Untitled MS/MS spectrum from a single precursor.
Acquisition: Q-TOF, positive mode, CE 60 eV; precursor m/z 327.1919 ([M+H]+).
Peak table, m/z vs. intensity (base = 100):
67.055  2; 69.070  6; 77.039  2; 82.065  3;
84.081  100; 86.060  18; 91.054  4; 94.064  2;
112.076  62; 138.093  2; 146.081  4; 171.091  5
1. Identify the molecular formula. C16H26N2O5
2. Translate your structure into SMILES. CCCC(=O)N1CCCC(C(=O)N2CCOCC2CC(=O)O)C1
